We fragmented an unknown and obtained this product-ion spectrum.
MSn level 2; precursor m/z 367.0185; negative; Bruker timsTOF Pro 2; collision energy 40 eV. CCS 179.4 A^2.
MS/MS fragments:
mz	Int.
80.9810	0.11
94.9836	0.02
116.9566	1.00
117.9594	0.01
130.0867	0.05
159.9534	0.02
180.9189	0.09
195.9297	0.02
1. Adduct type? [M-H]-
2. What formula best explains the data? C12H17ClN2O5S2
3. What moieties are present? carboxylic acid, amide, sulfonamide, thiophene, aryl chloride
4. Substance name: (2S)-2-[2-(5-chlorothiophene-2-sulfonamido)acetamido]hexanoic acid
5. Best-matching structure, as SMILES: CCCCC(NC(=O)CNS(=O)(=O)c1ccc(Cl)s1)C(=O)O
